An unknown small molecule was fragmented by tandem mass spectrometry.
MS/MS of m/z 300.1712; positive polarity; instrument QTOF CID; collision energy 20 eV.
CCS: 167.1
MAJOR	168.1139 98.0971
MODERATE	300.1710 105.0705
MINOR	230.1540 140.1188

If [M+H]+ is correct, the neutral compound is 300.1712 - 1.0073 = 299.1639 Da.
Taking C17H21N3O2 from the 23 candidates at 10 ppm (+1.8 ppm error, RDBE 9).
MS2 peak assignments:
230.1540 C15H20NO+, loss of C2H2N2O
168.1139 C8H14N3O+, loss of C9H8O
105.0705 C8H9+, loss of C9H13N3O2
98.0971 C6H12N+, loss of C11H10N2O2
Fragments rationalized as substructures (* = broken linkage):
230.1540 *C1CCCCCN1C(=O)Cc1cccc(C)c1
168.1139 *N1CCCCCC1c1ncon1
105.0705 *Cc1cccc(C)c1
98.0971 *C1CCCCCN1*
So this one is 2-(3-methylphenyl)-1-[2-(1,2,4-oxadiazol-3-yl)azepan-1-yl]ethan-1-one, C17H21N3O2, with SMILES c1c(C)cccc1CC(=O)N1CCCCCC1c1ncon1.
